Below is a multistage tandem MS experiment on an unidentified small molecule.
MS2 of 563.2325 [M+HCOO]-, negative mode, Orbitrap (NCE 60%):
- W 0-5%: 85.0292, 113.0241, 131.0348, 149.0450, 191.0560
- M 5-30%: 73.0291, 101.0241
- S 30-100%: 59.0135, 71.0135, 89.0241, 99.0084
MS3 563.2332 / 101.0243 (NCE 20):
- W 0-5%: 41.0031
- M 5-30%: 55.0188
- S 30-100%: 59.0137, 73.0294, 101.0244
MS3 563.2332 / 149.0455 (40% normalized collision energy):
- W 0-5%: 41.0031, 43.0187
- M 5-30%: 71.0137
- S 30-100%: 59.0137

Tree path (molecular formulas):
C25H39O14-, minus C21H34O11 gives C4H5O3-
C25H39O14-, minus C20H30O9 gives C5H9O5-
formula	C24H38O12
smiles	C1(COC2OCC(O)(CO)C2O)OC(OC2(C)CC(O)CC(C)(C)C2=C=CC(C)=O)C(O)C(O)C1O
